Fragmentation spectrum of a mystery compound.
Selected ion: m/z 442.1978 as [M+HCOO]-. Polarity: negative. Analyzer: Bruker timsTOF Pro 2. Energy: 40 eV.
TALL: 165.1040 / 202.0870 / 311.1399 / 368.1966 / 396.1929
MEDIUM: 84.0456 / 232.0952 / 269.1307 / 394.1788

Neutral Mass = 397.2002
Fragments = 396.1929 C22H26N3O4-; 368.1966 C21H26N3O3-; 311.1399 C18H19N2O3-; 269.1307 C16H17N2O2-; 202.0870 C12H12NO2-; 165.1040 C9H13N2O-; 84.0456 C4H6NO-
Neutral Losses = CH2O2 (formic acid from the adduct) to 396.1929
Formula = C22H27N3O4
Smiles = CCCCN1C(=O)c2ccc(C(=O)N3CCC(NC(=O)C4CC4)CC3)cc2C1=O
